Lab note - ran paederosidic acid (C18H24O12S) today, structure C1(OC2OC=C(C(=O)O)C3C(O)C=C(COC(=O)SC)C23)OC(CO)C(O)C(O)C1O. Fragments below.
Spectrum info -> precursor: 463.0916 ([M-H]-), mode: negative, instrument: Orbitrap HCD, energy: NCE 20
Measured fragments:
peaks = [(59.0133, 27, "C2H3O2-"), (71.0132, 30, "C3H3O2-"), (89.0238, 43, "C3H5O3-"), (101.0238, 26, "C4H5O3-"), (113.0238, 21, "C5H5O3-"), (119.0343, 26, "C4H7O4-"), (147.0443, 22, "C9H7O2-"), (165.0548, 58, "C9H9O3-"), (179.0552, 15, "C6H11O6-"), (191.0341, 41, "C10H7O4-"), (209.0446, 17, "C10H9O5-"), (283.0271, 80, "C12H11O6S-"), (301.0377, 15, "C12H13O7S-"), (327.1076, 16, "C15H19O8-"), (371.0974, 31, "C16H19O10-"), (463.0912, 100, "C18H23O12S-")]
